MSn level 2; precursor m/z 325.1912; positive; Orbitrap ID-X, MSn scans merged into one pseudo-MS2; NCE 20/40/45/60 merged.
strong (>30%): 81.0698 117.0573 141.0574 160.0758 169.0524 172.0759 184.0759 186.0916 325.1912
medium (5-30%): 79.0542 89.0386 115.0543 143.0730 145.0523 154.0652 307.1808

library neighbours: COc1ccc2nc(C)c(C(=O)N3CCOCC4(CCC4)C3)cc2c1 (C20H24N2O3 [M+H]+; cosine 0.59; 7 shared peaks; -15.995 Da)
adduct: [M+H]+
formula: C20H24N2O2
precursor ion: C20H25N2O2+
class: Alkaloids and derivatives / Cinchona alkaloids
smiles: C=CC1CN2CCC1CC2C(O)c1ccnc2ccc(OC)cc12
main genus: Cinchona
